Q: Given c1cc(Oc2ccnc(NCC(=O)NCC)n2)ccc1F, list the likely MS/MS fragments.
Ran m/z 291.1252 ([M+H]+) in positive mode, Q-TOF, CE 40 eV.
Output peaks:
95.0287:2 (C6H4F+)|106.0402:5 (C5H4N3+)|149.0514:18|189.0462:45 (C10H6FN2O+)|218.0727:100 (C11H9FN3O+)
